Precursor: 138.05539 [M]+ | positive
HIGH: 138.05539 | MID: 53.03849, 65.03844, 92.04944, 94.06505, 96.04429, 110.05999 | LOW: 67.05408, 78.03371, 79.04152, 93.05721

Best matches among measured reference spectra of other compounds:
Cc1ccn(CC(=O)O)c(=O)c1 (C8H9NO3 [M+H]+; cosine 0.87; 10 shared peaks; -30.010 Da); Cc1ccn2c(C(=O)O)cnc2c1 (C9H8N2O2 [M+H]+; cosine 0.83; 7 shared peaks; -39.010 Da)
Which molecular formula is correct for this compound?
C7H8NO2+
Deduce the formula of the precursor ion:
C7H8NO2+
Annotate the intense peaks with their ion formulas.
110.05999 C6H8NO+, 94.06505 C6H8N+, 92.04944 C6H6N+
Name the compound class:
Pyridinecarboxylic acids and derivatives
Biosynthetic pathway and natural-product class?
Alkaloids / Nicotinic acid alkaloids / Pyridine alkaloids
Structure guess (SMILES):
c1cc[n+](C)cc1C(=O)O
What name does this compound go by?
Trigonelline
Instrument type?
Orbitrap ID-X, MSn scans merged into one pseudo-MS2
Energy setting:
stepped or merged NCE 20/40/60
